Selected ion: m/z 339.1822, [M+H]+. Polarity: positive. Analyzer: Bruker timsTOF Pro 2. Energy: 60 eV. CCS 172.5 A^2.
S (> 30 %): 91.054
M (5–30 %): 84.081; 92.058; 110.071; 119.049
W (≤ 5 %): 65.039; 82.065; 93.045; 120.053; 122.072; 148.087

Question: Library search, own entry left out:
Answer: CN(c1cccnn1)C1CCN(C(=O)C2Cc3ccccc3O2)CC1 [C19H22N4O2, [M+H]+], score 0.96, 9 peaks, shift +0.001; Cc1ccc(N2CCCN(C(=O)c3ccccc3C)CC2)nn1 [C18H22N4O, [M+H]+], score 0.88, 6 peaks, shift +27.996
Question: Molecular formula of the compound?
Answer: C19H22N4O2
Question: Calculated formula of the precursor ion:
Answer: C19H23N4O2+
Question: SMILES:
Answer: Cc1ccc(NC2CCN(C(=O)C3Cc4ccccc4O3)CC2)nn1
